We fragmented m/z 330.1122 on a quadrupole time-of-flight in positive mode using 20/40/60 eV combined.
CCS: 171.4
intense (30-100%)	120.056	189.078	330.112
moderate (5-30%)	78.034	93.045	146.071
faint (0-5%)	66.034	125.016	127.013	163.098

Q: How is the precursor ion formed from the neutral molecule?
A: [M+H]+
Q: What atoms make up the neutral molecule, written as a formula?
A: C16H16ClN5O
Q: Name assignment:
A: 1-[(4-chlorophenyl)methyl]-3-(1-{[1,2,4]triazolo[4,3-a]pyridin-3-yl}ethyl)urea
Q: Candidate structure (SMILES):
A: c1cccc2nnc(C(C)NC(=O)NCc3ccc(Cl)cc3)n12
